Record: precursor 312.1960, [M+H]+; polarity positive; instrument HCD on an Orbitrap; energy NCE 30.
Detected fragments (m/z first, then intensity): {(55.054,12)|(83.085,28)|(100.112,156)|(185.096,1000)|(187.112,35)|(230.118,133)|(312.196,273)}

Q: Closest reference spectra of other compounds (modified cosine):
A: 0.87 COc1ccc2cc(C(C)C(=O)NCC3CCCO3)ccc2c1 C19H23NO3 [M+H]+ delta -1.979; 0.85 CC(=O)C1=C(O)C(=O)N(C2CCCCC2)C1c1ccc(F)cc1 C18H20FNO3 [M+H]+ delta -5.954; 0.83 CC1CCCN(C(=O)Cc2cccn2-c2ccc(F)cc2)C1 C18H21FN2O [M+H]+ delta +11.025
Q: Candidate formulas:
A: C20H25NO2 (+0.6 ppm), C13H25N7S (-1.6 ppm), C15H28F3NS (-2.4 ppm), C12H29N3O4S (+2.7 ppm), C17H26FNO3 (-3.0 ppm); 11 CHNOPSFCl formulas within 5 ppm
Q: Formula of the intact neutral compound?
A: C20H25NO2
Q: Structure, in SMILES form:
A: COc1ccc2cc(C(C)C(=O)NC3CCCCC3)ccc2c1
